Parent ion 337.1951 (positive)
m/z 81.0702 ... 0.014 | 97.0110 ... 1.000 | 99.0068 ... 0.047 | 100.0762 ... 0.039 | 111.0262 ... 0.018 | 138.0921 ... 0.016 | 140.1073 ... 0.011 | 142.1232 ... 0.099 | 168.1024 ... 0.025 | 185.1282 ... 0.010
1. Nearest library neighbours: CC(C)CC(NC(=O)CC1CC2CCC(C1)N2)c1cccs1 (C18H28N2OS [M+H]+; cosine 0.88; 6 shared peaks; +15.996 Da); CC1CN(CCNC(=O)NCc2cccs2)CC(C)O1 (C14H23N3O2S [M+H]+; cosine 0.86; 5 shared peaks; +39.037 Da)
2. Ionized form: [M+H]+
3. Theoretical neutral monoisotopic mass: 336.1871
4. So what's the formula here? C18H28N2O2S
5. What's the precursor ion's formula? C18H29N2O2S+
6. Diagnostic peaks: 100.0762 = methylene-morpholinium
7. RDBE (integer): 6
8. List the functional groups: urea; morpholine; thiophene
9. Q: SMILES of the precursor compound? CC(C)CC(NC(=O)N1CCOC(C)(C2CC2)C1)c1cccs1
10. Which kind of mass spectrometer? Bruker timsTOF Pro 2
11. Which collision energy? 40 eV
12. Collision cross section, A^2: 183.9
